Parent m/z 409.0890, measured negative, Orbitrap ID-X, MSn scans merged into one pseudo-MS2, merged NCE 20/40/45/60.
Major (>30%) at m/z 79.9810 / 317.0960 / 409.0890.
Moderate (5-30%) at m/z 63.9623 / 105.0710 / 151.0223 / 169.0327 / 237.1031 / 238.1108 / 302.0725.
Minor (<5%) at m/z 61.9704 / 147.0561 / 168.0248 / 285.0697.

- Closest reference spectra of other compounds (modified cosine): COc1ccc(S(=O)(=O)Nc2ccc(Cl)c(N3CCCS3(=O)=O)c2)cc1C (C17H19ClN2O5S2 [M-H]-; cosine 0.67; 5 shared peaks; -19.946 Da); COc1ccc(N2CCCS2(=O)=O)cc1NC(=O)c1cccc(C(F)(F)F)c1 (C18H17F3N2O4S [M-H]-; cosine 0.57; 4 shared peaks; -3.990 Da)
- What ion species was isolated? [M-H]-
- Exact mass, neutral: 410.0970
- Formula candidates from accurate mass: C10H17F2N10O2PS (+0.1 ppm), C13H22F4N2O4S2 (+1.4 ppm), C18H22N2O5S2 (-1.8 ppm), C24H17F3OS (+2.6 ppm); 113 CHNOPSFCl formulas within 5 ppm
- What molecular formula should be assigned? C18H22N2O5S2
- Deduced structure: c1cc(OC)c(NS(=O)(=O)c2ccc(C)cc2C)cc1N1CCCS1(=O)=O
